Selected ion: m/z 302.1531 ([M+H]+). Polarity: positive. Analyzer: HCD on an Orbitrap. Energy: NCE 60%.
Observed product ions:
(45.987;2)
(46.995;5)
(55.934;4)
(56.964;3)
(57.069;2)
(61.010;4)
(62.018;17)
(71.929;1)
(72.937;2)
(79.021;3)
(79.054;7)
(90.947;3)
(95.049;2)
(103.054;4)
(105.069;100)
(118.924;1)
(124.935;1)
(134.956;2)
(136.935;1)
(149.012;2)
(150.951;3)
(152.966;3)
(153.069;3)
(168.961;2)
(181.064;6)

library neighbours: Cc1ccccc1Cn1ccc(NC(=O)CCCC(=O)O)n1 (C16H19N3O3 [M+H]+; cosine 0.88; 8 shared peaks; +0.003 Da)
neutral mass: 301.1467
candidate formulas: C11H25F2N3S2 (+0.1 ppm), C13H23N3O3S (-0.6 ppm), C8H24ClN7OS (+2.2 ppm), C21H19NO (-2.8 ppm), C15H24ClNO3 (+4.5 ppm); 14 CHNOPSFCl formulas within 5 ppm
formula: C21H19NO
